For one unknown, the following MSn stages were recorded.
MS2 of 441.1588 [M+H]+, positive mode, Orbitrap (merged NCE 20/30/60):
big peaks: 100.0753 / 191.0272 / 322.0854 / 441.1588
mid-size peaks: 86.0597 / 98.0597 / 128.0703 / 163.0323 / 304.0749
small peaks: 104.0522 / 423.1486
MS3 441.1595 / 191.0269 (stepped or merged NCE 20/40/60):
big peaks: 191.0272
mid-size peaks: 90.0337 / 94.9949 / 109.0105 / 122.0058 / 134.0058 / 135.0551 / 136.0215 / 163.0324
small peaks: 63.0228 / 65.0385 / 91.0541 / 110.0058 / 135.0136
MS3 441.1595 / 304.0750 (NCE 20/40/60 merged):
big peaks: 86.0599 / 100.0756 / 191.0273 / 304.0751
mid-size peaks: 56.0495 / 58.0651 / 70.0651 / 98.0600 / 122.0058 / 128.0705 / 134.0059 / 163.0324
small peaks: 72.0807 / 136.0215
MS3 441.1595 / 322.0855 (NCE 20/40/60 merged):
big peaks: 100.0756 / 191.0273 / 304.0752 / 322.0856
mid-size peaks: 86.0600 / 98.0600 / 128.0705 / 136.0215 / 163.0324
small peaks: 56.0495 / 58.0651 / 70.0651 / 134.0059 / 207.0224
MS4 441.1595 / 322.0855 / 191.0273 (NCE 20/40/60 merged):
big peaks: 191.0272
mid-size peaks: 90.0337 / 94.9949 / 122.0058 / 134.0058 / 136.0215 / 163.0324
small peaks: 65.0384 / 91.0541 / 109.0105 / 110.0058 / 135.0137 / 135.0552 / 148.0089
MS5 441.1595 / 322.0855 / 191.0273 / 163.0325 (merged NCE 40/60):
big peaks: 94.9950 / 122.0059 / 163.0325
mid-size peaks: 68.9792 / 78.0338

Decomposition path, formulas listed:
C22H25N4O4S+, minus C13H18N2O3 gives C9H7N2OS+
C22H25N4O4S+, minus C8H11NO gives C14H14N3O3S+
Best-fit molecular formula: C22H24N4O4S. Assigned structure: COc1ccc(C)cc1NC(=O)Cn1nc(C(=O)N2CCOCC2)cc1-c1cccs1.
